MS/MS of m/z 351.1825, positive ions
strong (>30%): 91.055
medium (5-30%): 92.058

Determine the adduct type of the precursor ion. [M+H]+. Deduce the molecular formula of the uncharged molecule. C20H22N4O2. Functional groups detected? tertiary amine, benzene ring, pyridine. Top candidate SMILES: c1ccncc1-c1noc(CN(Cc2ccccc2)CC2CCCO2)n1. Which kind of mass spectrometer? Bruker timsTOF Pro 2. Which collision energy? 60 eV. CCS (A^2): 186.0.
